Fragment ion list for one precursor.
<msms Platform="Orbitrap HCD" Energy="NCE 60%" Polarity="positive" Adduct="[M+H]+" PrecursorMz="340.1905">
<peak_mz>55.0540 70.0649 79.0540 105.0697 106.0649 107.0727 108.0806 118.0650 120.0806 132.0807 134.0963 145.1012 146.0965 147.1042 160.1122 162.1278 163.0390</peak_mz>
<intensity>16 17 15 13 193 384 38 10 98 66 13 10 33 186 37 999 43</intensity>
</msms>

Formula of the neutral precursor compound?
C21H25NO3
Translate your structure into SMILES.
c1cc(C(=O)CC(Nc2ccc(C)cc2)C(C)C)ccc1C(=O)OC
